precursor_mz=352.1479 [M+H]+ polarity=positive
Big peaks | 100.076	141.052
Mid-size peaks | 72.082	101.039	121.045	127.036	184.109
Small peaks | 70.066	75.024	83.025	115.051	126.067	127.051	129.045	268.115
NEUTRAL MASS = 351.1394
FORMULA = C17H19F2N3O3
SMILES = Cc1noc(C2CN(C(=O)CCc3cc(F)ccc3F)CC(C)O2)n1
INSTRUMENT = Bruker timsTOF Pro 2
COLLISION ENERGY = 40 eV
CCS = 168.8
